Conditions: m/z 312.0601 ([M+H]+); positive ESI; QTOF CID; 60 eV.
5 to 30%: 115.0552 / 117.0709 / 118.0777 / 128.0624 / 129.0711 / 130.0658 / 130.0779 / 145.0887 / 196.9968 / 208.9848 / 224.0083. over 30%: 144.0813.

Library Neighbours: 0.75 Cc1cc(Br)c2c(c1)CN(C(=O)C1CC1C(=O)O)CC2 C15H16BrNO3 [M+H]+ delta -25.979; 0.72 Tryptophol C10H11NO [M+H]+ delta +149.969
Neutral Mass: 311.0521
Formula: C14H18BrNO2
Fragments: 224.0083 C10H11BrN+; 145.0887 C10H11N+; 144.0813 C10H10N+; 130.0779 C10H10+; 129.0711 C10H9+; 118.0777 C9H10+; 117.0709 C9H9+; 115.0552 C9H7+
Smiles: Cc1cc(Br)c2c(c1)CN(C(=O)C(C)(C)O)CC2
